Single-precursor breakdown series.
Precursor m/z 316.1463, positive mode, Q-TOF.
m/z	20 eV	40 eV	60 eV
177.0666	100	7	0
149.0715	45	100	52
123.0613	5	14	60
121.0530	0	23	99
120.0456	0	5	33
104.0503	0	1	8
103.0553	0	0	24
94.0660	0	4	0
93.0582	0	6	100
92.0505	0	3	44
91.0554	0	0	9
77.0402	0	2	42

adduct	[M+H]+
fragments	177.0666 C9H9N2O2+; 123.0613 C8H8F+
formula	C17H18FN3O2
name	2-(3-cyclopropyl-6-oxo-1,6-dihydropyridazin-1-yl)-N-[(3-fluoro-4-methylphenyl)methyl]acetamide
smiles	Cc1ccc(CNC(=O)Cn2nc(C3CC3)ccc2=O)cc1F
